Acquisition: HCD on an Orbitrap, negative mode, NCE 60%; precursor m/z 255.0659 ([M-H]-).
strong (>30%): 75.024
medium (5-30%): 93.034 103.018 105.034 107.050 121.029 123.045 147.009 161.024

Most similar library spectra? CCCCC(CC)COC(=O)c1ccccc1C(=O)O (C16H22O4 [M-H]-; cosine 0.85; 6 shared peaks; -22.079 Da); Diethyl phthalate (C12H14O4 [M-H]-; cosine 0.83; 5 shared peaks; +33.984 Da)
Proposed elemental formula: C15H12O4
What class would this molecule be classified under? Benzenoids > Benzene and substituted derivatives > Benzoic acids and derivatives
State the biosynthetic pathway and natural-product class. Shikimates and Phenylpropanoids; Phenolic acids (C6-C1)
Structure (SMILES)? O=C(O)c1ccccc1C(=O)OCc1ccccc1
Compound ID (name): Monobenzyl phthalate
Source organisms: Nicotiana tabacum
